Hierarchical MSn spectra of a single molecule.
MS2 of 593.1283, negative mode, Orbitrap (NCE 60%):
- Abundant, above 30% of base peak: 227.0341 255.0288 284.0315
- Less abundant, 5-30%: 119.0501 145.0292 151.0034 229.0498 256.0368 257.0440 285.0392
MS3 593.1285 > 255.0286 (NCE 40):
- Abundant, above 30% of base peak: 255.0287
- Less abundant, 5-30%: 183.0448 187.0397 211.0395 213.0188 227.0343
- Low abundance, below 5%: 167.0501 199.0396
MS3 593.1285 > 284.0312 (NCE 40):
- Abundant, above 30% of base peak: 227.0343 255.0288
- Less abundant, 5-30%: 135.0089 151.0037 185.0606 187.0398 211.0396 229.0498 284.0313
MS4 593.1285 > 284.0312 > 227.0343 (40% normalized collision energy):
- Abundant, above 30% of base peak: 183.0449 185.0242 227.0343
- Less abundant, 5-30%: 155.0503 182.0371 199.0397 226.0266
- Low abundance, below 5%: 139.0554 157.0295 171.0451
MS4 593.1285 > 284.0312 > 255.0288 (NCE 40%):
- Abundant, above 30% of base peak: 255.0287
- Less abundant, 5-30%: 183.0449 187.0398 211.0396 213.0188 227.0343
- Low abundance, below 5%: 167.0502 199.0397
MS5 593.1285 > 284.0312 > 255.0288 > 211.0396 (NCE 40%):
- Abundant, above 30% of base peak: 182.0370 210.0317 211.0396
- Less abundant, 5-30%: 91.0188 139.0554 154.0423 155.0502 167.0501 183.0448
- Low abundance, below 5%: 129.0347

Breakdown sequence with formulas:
C30H25O13- -(C16H18O8)-> C14H7O5-
C30H25O13- -(C15H17O7)-> C15H8O6- -(C2HO2)-> C13H7O4-
C30H25O13- -(C15H17O7)-> C15H8O6- -(CHO)-> C14H7O5- -(CO2)-> C13H7O3-
Question: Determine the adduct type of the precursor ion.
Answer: [M-H]-
Question: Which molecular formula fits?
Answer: C30H26O13
Question: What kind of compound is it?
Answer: Phenylpropanoids and polyketides > Flavonoids > Flavonoid glycosides
Question: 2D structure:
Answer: O=C(C=Cc1ccc(O)cc1)OCC1OC(Oc2c(-c3ccc(O)cc3)oc3cc(O)cc(O)c3c2=O)C(O)C(O)C1O
Question: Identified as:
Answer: Tiliroside
Question: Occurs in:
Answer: Quercus ilex, Phlomoides spectabilis and others
